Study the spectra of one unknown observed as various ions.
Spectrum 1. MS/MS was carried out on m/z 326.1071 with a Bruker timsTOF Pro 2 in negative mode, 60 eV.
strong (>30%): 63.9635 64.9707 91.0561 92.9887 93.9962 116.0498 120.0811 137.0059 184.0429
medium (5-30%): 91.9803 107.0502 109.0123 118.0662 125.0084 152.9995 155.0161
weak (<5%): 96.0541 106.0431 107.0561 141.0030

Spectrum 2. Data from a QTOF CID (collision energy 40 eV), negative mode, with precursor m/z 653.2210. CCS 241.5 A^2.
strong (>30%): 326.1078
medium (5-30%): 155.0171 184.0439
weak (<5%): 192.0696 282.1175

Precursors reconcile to 327.1144 from 326.1071 as [M-H]-, 327.1141 from 653.2210 as [2M-H]-.
{"formula": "C15H21NO5S", "fragments": "from the [2M-H]- precursor, 326.1078 C15H20NO5S-; 184.0439 C8H10NO2S-; 155.0171 C7H7O2S-", "smiles": "Cc1c(C(=O)O)cccc1S(=O)(=O)N(C)C1CCC(O)CC1"}
